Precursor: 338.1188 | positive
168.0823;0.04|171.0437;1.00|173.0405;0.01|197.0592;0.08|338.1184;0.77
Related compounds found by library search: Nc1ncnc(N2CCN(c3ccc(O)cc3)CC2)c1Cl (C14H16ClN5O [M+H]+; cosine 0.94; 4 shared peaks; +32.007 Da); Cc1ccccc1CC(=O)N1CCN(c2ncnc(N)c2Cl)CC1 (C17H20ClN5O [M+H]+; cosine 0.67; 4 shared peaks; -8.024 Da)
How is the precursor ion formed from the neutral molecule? [M+H]+
Anyone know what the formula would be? C15H17ClFN5O
Name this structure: 5-chloro-6-[4-(4-fluoro-2-methoxyphenyl)piperazin-1-yl]pyrimidin-4-amine
Putative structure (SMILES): COc1cc(F)ccc1N1CCN(c2ncnc(N)c2Cl)CC1
Instrument: Bruker timsTOF Pro 2
Collision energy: 20 eV
CCS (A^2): 175.5
